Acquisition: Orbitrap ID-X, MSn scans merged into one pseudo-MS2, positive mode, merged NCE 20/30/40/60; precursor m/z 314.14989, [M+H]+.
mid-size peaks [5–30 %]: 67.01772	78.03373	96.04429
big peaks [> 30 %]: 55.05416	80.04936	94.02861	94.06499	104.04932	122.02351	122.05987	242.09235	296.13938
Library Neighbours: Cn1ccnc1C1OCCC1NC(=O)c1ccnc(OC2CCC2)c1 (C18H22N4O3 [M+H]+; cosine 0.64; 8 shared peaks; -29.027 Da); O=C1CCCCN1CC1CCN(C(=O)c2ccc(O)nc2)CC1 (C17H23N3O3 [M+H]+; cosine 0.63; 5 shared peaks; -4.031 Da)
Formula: C17H19N3O3
Fragments: 296.13938 C17H18N3O2+; 242.09235 C13H12N3O2+; 122.05987 C7H8NO+; 122.02351 C6H4NO2+; 104.04932 C7H6N+; 94.06499 C6H8N+; 94.02861 C5H4NO+; 55.05416 C4H7+
Rdbe: 10
Smiles: O=C(NCC(O)c1ccccn1)c1ccnc(OCC2CC2)c1
